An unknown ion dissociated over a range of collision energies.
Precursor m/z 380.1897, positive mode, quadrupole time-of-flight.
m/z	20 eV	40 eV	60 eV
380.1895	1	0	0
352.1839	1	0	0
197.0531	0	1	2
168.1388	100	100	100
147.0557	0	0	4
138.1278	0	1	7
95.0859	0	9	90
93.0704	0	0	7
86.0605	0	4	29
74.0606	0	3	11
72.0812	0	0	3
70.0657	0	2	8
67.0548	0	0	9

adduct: [M+H]+
fragments: 168.1388 C10H18NO+, 95.0859 C7H11+, 86.0605 C4H8NO+, 74.0606 C3H8NO+
formula: C18H23F2N5O2
smiles: FC(F)Oc1ccc(-n2nnnc2CN2CCOC3(CCCCC3)C2)cc1
name: 4-({1-[4-(difluoromethoxy)phenyl]-1H-1,2,3,4-tetrazol-5-yl}methyl)-1-oxa-4-azaspiro[5.5]undecane
